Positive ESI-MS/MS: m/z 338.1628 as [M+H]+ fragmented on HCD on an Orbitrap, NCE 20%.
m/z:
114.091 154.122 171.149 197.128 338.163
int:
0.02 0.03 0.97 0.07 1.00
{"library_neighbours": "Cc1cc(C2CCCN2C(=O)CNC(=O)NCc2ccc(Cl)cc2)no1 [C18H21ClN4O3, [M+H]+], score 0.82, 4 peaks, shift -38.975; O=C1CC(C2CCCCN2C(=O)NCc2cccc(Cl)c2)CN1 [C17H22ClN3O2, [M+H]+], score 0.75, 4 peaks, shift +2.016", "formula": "C17H24ClN3O2", "precursor_ion": "C17H25ClN3O2+", "smiles": "O=C(NCc1ccc(Cl)cc1)NC1CCN(C2CCOCC2)C1"}
